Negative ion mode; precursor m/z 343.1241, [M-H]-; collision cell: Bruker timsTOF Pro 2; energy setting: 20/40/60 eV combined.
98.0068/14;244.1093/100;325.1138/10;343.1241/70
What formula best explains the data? C17H20N4O2S. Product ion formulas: 325.1138 C17H17N4OS-, 244.1093 C13H14N3O2-, 98.0068 C4H4NS-. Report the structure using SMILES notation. Cc1ncc(C(=O)Nc2ccc(C(N)=O)c(N3CCCCC3)c2)s1.
